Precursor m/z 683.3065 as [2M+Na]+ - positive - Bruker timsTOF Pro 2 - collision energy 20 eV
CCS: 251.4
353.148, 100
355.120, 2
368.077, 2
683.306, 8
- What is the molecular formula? C18H22N2O4
- Main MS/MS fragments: 353.148 C18H22N2NaO4+
